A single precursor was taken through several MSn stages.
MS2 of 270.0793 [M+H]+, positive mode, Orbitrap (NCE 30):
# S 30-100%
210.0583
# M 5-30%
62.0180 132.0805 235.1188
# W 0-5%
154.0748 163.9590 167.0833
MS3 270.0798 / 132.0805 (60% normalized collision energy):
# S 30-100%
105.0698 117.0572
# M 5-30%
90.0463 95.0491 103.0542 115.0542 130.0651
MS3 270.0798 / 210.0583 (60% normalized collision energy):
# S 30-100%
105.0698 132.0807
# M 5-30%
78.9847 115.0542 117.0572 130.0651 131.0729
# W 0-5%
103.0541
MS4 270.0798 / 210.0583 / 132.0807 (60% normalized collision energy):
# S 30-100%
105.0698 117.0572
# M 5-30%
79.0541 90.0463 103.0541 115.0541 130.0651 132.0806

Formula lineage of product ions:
C12H16NO4S+, minus C3H6O4S gives C9H10N+
C12H16NO4S+, minus C2H4O2 gives C10H12NO2S+, minus CH2O2S gives C9H10N+
formula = C12H15NO4S
smiles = CS(=O)(=O)N1CCc2ccccc2C1CC(=O)O
